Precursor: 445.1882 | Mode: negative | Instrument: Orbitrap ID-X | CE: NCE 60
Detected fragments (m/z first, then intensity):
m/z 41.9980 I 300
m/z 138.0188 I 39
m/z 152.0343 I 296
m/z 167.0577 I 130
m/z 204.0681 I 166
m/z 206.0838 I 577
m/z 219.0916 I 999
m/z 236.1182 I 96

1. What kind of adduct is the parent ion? [M-H]-
2. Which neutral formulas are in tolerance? C24H34Cl2F2O (0.0 ppm), C25H26N4O4 (+0.2 ppm), C17H27F5N4O4 (+0.5 ppm); 90 CHNOPSFCl formulas within 5 ppm
3. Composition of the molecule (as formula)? C25H26N4O4
4. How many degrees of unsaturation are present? 15
5. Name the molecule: 1-[2-(1H-INDOL-3-YL)-2-(PYRIDIN-3-YL)ETHYL]-3-(3,4,5-TRIMETHOXYPHENYL)UREA
6. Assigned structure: COc1cc(NC(=O)NCC(c2cccnc2)c2c[nH]c3ccccc23)cc(OC)c1OC
